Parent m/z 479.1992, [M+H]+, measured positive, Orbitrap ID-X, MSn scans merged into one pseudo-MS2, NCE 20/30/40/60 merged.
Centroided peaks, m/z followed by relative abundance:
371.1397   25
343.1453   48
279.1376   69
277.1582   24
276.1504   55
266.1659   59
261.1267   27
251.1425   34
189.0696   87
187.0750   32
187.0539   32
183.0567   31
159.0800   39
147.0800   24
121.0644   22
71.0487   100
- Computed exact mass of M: 478.1922
- Annotated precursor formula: C26H33ClFO5+
- What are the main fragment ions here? 343.1453 C21H24ClO2+, 279.1376 C19H19O2+, 266.1659 C19H22O+, 159.0800 C11H11O+, 71.0487 C4H7O+
- Which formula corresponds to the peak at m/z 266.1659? C19H22O+
- Proposed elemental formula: C26H32ClFO5
- Index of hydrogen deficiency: 10
- Does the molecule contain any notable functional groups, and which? ester, ketone, steroid-type tetracycle
- Compound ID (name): clobetasone butyrate
- Connectivity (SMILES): CCCC(=O)OC1(C(=O)CCl)C(C)CC2C3CCC4=CC(=O)C=CC4(C)C3(F)C(=O)CC21C
